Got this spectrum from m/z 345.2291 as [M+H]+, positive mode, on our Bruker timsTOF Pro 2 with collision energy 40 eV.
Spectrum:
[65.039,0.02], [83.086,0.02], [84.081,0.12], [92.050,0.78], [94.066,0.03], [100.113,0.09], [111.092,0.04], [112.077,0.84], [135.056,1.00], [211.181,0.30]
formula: C19H28N4O2
smiles: O=C(NC1CCCCC1)C1CCN(C(=O)NCc2ccccn2)CC1
